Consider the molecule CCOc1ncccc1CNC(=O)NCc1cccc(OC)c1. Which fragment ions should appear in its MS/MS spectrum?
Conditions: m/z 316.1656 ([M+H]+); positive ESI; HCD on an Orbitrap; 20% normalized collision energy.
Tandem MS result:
# Ion m/z;rel. int. [%];Annotation
108.0443;25;C6H6NO+
125.0708;15;C6H9N2O+
136.0757;100;C8H10NO+
153.1022;5;C8H13N2O+
228.1021;9;
256.1334;5;
299.1395;7;C17H19N2O3+
316.1654;38;C17H22N3O3+
